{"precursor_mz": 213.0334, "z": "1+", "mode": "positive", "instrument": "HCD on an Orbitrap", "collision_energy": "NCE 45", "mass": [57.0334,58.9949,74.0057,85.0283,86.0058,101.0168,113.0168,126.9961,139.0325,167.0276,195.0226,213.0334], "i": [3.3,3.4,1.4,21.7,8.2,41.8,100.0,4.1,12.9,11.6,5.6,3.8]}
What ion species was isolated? [M+H]+
Candidate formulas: C8H5F5O (+0.3 ppm), C8H6ClFN4 (-1.8 ppm), C8H8N2O3S (+2.6 ppm); 7 CHNOPSFCl formulas within 5 ppm
Composition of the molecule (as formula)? C8H8N2O3S
Connectivity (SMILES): O=C(O)C1CC(=O)N(c2nccs2)C1
